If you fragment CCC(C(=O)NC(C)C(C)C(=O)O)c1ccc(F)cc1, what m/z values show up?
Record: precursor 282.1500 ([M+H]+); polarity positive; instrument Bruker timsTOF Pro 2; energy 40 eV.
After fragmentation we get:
strong (>30%): 109.045
medium (5-30%): 137.076
weak (<5%): 83.049 100.076
